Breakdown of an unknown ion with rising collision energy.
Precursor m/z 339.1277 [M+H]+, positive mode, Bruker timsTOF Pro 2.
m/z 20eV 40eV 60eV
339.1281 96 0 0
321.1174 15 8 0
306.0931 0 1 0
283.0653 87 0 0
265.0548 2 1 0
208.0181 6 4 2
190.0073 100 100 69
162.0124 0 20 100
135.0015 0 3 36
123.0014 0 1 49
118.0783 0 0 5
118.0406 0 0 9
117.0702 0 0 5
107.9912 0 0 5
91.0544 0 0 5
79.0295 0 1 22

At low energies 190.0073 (C8H4N3OS+) dominates the spectrum; 162.0124 (C7H4N3S+) does so at high energies.
Question: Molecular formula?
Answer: C18H18N4OS
Question: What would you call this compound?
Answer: N-(4-tert-butylphenyl)-2-(pyrazin-2-yl)-1,3-thiazole-4-carboxamide
Question: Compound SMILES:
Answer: CC(C)(C)c1ccc(NC(=O)c2csc(-c3cnccn3)n2)cc1
